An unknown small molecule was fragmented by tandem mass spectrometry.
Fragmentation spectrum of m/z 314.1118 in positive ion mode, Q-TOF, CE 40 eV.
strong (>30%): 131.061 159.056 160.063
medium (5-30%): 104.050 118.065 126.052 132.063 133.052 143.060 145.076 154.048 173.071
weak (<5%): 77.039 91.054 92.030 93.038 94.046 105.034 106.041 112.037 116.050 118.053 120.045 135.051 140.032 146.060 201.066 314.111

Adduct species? [M+H]+
Suggest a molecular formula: C14H14F3N3O2
Identify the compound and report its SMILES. CN(CC(F)(F)F)C(=O)COc1ccc(-n2cccn2)cc1
Name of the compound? N-methyl-2-[4-(1H-pyrazol-1-yl)phenoxy]-N-(2,2,2-trifluoroethyl)acetamide
